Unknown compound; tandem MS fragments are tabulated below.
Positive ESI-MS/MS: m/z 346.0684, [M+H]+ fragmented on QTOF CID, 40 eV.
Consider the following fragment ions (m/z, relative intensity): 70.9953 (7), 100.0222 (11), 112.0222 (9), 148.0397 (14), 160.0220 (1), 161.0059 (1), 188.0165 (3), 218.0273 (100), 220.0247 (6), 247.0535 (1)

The [M+H]+ assignment implies a neutral mass of 346.0684 - 1.0073 = 345.0611 Da.
Of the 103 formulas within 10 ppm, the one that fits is C16H15N3O2S2 (+1.6 ppm, RDBE 11).
So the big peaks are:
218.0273 C11H8NO2S+, loss of C5H8N2S
112.0222 C5H6NS+, loss of C11H10N2O2S
100.0222 C4H6NS+, loss of C12H10N2O2S
Each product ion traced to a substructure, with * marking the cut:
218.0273 *Cc1csc(-c2ccc3c(c2)OCO3)n1
112.0222 *CCc1nccs1
100.0222 *Cc1nccs1
The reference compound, c1csc(CCNCc2csc(-c3ccc4c(c3)OCO4)n2)n1, has the formula C16H15N3O2S2.
